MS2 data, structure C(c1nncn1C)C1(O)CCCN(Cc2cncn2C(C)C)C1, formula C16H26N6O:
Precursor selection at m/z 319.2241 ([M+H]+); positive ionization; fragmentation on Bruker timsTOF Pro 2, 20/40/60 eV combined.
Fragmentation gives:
Major [above 30% of base peak]:
319.2247 [C16H27N6O+] 123.0920 [C7H11N2+] 81.0452 [C4H5N2+]
Moderate [5-30%]:
209.1404 [C10H17N4O+]
Minor [below 5%]:
222.1605 [C12H20N3O+] 121.0846 112.0762 [C6H10NO+]
